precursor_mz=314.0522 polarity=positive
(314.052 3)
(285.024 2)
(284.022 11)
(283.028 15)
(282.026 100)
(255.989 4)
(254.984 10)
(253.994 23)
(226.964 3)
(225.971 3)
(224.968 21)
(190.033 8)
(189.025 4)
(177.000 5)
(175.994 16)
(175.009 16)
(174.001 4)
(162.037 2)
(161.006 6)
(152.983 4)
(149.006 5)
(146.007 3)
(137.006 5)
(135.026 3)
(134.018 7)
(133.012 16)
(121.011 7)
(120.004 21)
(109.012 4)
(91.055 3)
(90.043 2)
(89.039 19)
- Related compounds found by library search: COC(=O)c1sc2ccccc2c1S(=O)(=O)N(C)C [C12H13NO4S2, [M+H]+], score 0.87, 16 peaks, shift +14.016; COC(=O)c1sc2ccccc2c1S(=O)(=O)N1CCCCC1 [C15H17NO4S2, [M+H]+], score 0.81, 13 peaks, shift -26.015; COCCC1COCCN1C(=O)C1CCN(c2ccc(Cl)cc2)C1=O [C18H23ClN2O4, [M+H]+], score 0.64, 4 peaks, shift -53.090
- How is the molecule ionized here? [M+H]+
- Formula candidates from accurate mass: C13H15NO4S2 (+2.2 ppm), C8H7F4N5O4 (+4.8 ppm), C9H13ClFN3O6 (-8.8 ppm); 68 CHNOPSFCl formulas within 10 ppm
- Proposed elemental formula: C13H15NO4S2
- Write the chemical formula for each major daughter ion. 282.026 C12H12NO3S2+; 253.994 C10H8NO3S2+; 224.968 C9H5O3S2+; 175.994 C9H4O2S+; 161.006 C9H5OS+; 152.983 C7H5S2+; 149.006 C8H5OS+; 133.012 C8H5S+
- Report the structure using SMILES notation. CCN(C)S(=O)(=O)c1c(C(=O)OC)sc2ccccc12
- What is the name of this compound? methyl 3-[ethyl(methyl)sulfamoyl]-1-benzothiophene-2-carboxylate
- MS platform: Bruker timsTOF Pro 2
- Collision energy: 20/40/60 eV combined
- CCS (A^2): 160.5
